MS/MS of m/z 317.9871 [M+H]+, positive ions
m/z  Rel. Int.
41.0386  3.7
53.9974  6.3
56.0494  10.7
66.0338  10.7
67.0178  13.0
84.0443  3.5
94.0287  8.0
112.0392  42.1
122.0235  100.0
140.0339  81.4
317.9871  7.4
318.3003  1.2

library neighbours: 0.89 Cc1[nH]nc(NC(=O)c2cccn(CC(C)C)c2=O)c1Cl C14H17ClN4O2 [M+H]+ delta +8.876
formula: C13H8BrN3O2
smiles: c1ccc(Br)c(-c2noc(-c3ccc[nH]c3=O)n2)c1
name: 3-[3-(2-BROMOPHENYL)-1,2,4-OXADIAZOL-5-YL]-1,2-DIHYDROPYRIDIN-2-ONE
instrument: Orbitrap ID-X, MSn scans merged into one pseudo-MS2
collision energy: NCE 15/20/40/60 merged
